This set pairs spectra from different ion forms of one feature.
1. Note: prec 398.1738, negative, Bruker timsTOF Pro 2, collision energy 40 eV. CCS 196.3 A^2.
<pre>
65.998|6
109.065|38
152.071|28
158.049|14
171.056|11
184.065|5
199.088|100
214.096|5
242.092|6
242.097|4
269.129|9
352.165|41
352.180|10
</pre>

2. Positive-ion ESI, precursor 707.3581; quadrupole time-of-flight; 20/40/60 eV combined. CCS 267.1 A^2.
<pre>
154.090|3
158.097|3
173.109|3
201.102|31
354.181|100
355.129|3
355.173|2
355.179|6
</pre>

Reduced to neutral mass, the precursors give 353.1756 from 398.1738 as [M+HCOO]-, 353.1754 from 707.3581 as [2M+H]+.
formula: C20H23N3O3
fragments: from the [2M+H]+ precursor, 354.181 C20H24N3O3+; 201.102 C12H13N2O+; 173.109 C11H13N2+
smiles: CC(C)c1ccoc1C(=O)NC1CC(=O)N(C2CC2)C1c1cccnc1
name: N-[(2S,3R)-1-cyclopropyl-5-oxo-2-(pyridin-3-yl)pyrrolidin-3-yl]-3-(propan-2-yl)furan-2-carboxamide
